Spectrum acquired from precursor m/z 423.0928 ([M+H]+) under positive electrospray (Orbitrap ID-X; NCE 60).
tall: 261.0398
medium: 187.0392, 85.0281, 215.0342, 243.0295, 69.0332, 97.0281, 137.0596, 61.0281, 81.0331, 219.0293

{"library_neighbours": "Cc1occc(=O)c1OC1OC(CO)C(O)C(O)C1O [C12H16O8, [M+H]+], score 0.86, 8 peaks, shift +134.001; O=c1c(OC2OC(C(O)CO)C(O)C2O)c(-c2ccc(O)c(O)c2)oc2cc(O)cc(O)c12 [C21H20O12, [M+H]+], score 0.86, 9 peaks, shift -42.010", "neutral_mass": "422.0849", "formula": "C19H18O11", "fragments": "261.0398 C13H9O6+, 243.0295 C13H7O5+, 215.0342 C12H7O4+, 85.0281 C4H5O2+, 69.0332 C4H5O+", "neutral_losses": "C6H10O5 (an anhydrohexose) to 261.0398; C6H12O6 (a hexose) to 243.0295", "class": "Organoheterocyclic compounds > Benzopyrans > 1-benzopyrans", "smiles": "Oc1ccc(O)c2c(=O)c3c(O)cc(OC4OC(CO)C(O)C(O)C4O)cc3oc12"}
